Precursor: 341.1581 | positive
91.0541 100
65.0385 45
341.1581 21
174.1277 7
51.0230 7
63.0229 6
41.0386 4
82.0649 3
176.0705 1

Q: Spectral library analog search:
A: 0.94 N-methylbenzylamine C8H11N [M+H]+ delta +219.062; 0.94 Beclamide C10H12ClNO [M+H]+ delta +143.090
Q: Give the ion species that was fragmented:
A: [M+H]+
Q: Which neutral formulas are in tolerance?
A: C16H19F3N4O (-0.8 ppm), C11H25FN6OS2 (-2.1 ppm), C19H18F2N4 (+2.6 ppm), C11H17FN10O2 (-3.5 ppm), C12H21N8O2P (-5.0 ppm); 26 CHNOPSFCl formulas within 5 ppm
Q: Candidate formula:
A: C16H19F3N4O
Q: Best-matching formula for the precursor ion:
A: C16H20F3N4O+
Q: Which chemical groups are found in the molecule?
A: tertiary amine; benzene ring; piperidine; trifluoromethyl
Q: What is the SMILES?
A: Cn1c(C(F)(F)F)nn(C2CCN(Cc3ccccc3)CC2)c1=O
Q: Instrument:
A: Orbitrap ID-X, MSn scans merged into one pseudo-MS2
Q: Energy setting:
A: NCE 20/40/45/60 merged
